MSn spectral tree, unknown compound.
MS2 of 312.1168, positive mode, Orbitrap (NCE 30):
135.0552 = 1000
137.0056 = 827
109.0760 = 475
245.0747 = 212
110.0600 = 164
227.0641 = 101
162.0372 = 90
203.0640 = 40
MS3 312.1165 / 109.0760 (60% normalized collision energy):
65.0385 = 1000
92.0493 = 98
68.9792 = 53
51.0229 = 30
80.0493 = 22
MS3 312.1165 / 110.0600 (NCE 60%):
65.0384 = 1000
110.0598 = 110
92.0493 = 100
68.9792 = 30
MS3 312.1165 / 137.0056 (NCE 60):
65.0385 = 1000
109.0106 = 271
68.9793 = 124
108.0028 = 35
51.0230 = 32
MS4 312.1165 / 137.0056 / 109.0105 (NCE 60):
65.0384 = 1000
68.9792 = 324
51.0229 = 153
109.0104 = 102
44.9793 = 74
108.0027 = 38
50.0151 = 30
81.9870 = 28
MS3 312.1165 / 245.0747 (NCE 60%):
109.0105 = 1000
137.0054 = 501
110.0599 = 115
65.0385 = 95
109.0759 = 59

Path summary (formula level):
C17H18N3OS+, minus C11H9NOS gives C6H9N2+
C17H18N3OS+, minus C10H13N3 gives C7H5OS+, minus CO gives C6H5S+
C17H18N3OS+, minus C4H5N gives C13H13N2OS+
adduct: [M+H]+
formula: C17H17N3OS
name: EiM08-39258
smiles: O=C(CC(c1ccsc1)n1cccc1)NCc1ccccn1
